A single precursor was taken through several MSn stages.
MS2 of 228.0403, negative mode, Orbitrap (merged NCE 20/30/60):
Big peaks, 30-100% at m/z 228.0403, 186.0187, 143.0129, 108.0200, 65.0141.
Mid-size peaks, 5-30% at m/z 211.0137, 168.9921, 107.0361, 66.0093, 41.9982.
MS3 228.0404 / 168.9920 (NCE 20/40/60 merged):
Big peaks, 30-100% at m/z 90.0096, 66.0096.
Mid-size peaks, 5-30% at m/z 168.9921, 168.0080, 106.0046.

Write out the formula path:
C6H7ClN7O-, minus CH5N3 gives C5H2ClN4O-
- Ionized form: [M-H]-
- Anyone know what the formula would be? C6H8ClN7O
- Propose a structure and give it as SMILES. NC(N)=NC(=O)c1nc(Cl)c(N)nc1N
- Name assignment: Amiloride
